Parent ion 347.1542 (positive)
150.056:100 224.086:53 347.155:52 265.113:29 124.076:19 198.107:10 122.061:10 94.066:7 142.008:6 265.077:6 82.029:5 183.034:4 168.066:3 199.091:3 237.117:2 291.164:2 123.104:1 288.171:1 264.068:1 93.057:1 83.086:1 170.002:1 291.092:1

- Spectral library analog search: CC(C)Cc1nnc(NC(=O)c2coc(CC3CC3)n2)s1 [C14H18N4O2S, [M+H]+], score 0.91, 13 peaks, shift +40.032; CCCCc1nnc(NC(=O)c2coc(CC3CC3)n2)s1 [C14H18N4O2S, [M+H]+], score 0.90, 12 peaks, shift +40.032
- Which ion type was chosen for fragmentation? [M+H]+
- Which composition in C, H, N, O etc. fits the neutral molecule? C17H22N4O2S
- Assign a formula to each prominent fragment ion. 265.113 C12H17N4OS+, 224.086 C10H14N3OS+, 198.107 C9H16N3S+, 150.056 C8H8NO2+, 142.008 C4H4N3OS+, 124.076 C7H10NO+, 122.061 C7H8NO+, 94.066 C6H8N+
- Compute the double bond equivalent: 9
- Name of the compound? N-[5-(cyclohexylmethyl)-1,3,4-thiadiazol-2-yl]-2-(cyclopropylmethyl)-1,3-oxazole-4-carboxamide
- What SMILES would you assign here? O=C(Nc1nnc(CC2CCCCC2)s1)c1coc(CC2CC2)n1
- Which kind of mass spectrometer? Bruker timsTOF Pro 2
- Energy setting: 40 eV
- CCS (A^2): 192.4
